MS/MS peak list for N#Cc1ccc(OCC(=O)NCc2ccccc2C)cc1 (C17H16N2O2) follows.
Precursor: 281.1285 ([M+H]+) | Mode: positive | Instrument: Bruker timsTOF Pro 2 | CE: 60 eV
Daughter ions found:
[[77.040,47];[79.055,32];[102.035,13];[103.055,32];[105.071,100];[130.040,5]]
CCS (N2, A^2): 174.0
